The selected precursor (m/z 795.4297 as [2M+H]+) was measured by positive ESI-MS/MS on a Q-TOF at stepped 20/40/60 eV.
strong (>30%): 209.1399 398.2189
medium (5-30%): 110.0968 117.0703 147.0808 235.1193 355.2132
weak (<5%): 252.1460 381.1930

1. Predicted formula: C21H27N5O3
2. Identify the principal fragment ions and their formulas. 398.2189 C21H28N5O3+; 381.1930 C21H25N4O3+; 235.1193 C11H15N4O2+; 209.1399 C10H17N4O+; 147.0808 C10H11O+; 117.0703 C9H9+; 110.0968 C7H12N+
3. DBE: 11
4. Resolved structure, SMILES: Cn1c(C2C(C3CC3)CCN2C(=O)NCc2cccc3c2CCOC3)n[nH]c1=O
